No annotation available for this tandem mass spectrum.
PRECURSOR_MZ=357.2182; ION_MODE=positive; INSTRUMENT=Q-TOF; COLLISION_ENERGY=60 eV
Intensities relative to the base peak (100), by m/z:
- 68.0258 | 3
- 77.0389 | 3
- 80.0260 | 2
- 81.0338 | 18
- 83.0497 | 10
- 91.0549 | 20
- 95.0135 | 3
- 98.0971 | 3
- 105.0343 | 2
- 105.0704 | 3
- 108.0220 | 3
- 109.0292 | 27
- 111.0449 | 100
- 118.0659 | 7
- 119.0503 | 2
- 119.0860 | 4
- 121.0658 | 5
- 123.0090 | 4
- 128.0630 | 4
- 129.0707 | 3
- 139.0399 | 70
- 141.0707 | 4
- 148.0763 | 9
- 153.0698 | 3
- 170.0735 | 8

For [M+H]+ the neutral molecule weighs 357.2182 - 1.0073 = 356.2109.
Exam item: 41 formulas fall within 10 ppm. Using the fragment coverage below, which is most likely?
C18H29FN2O4 -0.6 ppm, 94%
C19H33O4P -2.0 ppm, 86%
C20H33ClO3 -2.5 ppm, 84%
C21H28N2O3 +2.6 ppm, 98%
C18H32N2O3S -6.9 ppm, 93%
Taking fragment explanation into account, C21H28N2O3 ranks highest (+2.6 ppm; RDBE 9).
Fragment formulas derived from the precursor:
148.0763 C9H10NO+, loss of C12H19NO2
139.0399 C7H7O3+, loss of C14H22N2
123.0090 C6H3O3+, loss of C15H26N2
118.0659 C8H8N+, loss of C13H21NO3
111.0449 C6H7O2+, loss of C15H22N2O
109.0292 C6H5O2+, loss of C15H24N2O
91.0549 C7H7+, loss of C14H22N2O3; benzyl/tropylium
83.0497 C5H7O+, loss of C16H22N2O2
81.0338 C5H5O+, loss of C16H24N2O2
Parts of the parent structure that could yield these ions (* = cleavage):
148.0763 *Cc1ccc(CNC(*)=O)cc1
139.0399 *C(=O)c1ccc(COC)o1
123.0090 *OCc1ccc(C(*)=O)o1
118.0659 *Cc1ccc(CN*)cc1
Formula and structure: C21H28N2O3; COCc1ccc(C(=O)NCc2ccc(CN3CCCCC3C)cc2)o1
